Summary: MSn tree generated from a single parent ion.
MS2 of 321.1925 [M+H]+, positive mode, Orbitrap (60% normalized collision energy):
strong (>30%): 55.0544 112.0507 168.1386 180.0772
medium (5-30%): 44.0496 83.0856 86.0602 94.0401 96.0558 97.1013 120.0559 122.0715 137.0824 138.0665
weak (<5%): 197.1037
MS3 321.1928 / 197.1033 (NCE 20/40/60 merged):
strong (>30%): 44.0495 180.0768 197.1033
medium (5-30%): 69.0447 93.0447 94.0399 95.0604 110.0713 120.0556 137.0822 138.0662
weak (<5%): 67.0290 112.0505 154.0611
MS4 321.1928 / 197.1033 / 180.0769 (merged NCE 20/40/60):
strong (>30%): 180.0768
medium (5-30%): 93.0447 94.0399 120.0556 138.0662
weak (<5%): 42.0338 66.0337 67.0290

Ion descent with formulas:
C16H25N4O3+, minus C8H12O gives C8H13N4O2+, minus H3N gives C8H10N3O2+
1. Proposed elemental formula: C16H24N4O3
2. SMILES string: C1CCCC(CC(=O)NCCNc2ccnc(C(=O)OC)n2)C1
